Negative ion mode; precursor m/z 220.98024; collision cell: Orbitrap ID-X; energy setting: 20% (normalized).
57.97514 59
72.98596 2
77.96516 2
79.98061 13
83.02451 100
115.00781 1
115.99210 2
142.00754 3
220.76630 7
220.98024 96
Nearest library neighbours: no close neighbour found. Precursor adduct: [M-H]-. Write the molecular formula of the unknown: C4H6N4O3S2. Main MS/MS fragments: 79.98061 H2NO2S-. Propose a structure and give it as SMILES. CC(=O)Nc1nnc(S(N)(=O)=O)s1. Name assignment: acetazolamide.
